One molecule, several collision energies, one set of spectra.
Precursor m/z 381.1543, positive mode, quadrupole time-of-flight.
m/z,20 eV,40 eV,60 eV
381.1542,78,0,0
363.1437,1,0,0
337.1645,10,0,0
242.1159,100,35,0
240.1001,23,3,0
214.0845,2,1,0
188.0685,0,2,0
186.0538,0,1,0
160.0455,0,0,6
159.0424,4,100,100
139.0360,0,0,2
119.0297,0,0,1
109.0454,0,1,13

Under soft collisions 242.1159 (C13H15F3N+) leads; under hard collisions 159.0424 (C8H6F3+) leads.
- So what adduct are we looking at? [M+H]+
- Which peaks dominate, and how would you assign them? 337.1645 C17H20F3N4+, 242.1159 C13H15F3N+, 240.1001 C13H13F3N+, 159.0424 C8H6F3+
- Which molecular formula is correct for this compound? C18H19F3N4O2
- Give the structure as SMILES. O=C(O)c1ccc(NC2CCN(Cc3cccc(C(F)(F)F)c3)CC2)nn1
